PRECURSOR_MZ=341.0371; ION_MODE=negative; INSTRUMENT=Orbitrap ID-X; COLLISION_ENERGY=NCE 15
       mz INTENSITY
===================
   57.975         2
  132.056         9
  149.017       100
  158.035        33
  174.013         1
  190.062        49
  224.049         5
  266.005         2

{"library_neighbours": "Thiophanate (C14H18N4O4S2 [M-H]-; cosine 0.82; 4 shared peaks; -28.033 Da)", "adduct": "[M-H]-", "neutral_mass": "342.0456", "formula": "C12H14N4O4S2", "precursor_ion": "C12H13N4O4S2-", "fragments": "224.049 C9H10N3O2S-; 190.062 C9H8N3O2-; 149.017 C7H5N2S-", "class": "Benzenoids / Benzene and substituted derivatives", "smiles": "COC(=O)N=C(S)Nc1ccccc1NC(S)=NC(=O)OC", "name": "dimethyl 4,4-o-phenylene-bis (3-thiophanate)"}
